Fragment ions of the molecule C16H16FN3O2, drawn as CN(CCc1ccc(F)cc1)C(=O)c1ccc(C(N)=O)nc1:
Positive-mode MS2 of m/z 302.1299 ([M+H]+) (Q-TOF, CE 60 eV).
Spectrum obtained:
ABUNDANT, above 30% of base peak: [123.0609 [C8H8F+]; 103.0546 [C8H7+]]
LESS ABUNDANT, 5-30%: [77.0389 [C6H5+]]
LOW ABUNDANCE, below 5%: [185.0640; 180.0823 [C10H11FNO+]; 162.0712 [C10H9FN+]; 121.0453 [C8H6F+]; 120.0683 [C7H8N2+]; 109.0451 [C7H6F+]; 105.0214 [C6H3NO+]; 102.0462; 97.0453 [C6H6F+]; 78.0342 [C5H4N+]; 77.0266 [C5H3N+]]
